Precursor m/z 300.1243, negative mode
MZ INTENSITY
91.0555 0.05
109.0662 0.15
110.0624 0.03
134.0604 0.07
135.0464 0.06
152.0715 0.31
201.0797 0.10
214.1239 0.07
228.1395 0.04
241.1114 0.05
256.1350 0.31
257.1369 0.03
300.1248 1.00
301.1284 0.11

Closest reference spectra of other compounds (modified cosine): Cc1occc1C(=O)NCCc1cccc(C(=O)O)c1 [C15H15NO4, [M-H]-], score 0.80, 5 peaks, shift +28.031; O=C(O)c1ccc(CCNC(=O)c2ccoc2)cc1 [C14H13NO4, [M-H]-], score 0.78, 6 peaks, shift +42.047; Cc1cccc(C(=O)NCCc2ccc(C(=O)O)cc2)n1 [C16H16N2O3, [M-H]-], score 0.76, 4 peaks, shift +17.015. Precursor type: [M-H]-. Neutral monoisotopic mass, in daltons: 301.1314. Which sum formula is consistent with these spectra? C17H19NO4. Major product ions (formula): 256.1350 C16H18NO2-, 214.1239 C14H16NO-, 152.0715 C8H10NO2-, 134.0604 C8H8NO-, 109.0662 C7H9O-. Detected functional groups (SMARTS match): carboxylic acid, amide, benzene ring, furan. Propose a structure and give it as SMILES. CC(C)c1occc1C(=O)NCCc1ccc(C(=O)O)cc1. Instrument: Bruker timsTOF Pro 2. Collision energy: stepped 20/40/60 eV. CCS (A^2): 176.9.
